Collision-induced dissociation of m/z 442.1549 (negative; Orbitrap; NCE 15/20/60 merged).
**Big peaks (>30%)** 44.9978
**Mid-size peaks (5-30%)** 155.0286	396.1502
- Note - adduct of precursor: [M+HCOO]-
- Suggest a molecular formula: C20H23N5O2S
- Peak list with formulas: 396.1502 C20H22N5O2S-; 155.0286 C6H7N2OS-
- What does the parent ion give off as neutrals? CH2O2 (formic acid from the adduct) to 396.1502
- Candidate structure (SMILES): C(NC(=O)N1CCCC(c2nn(C)c(=O)n2-c2ccccc2)C1)c1cccs1
